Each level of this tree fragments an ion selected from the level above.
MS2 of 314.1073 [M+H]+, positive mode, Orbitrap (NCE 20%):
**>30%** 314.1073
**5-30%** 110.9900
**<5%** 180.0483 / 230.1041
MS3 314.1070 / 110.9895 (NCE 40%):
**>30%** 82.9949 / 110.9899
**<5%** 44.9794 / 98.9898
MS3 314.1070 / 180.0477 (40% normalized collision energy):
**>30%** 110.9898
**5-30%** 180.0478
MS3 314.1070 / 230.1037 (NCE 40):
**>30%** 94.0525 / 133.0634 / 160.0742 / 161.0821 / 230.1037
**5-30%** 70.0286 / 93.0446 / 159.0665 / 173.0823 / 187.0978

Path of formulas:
C15H16N5OS+, minus C10H13N5 gives C5H3OS+
C15H16N5OS+, minus C6H6N4 gives C9H10NOS+
C15H16N5OS+, minus C4H4S gives C11H12N5O+
{"formula": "C15H15N5OS", "smiles": "O=C(c1cccs1)N1CCN(c2nnc3ccccn23)CC1", "name": "1-(THIOPHENE-2-CARBONYL)-4-{[1,2,4]TRIAZOLO[4,3-A]PYRIDIN-3-YL}PIPERAZINE"}
